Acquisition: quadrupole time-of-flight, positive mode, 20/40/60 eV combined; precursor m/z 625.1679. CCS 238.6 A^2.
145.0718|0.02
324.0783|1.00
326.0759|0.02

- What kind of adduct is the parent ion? [2M+Na]+
- Which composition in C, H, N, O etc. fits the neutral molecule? C15H15N3O2S
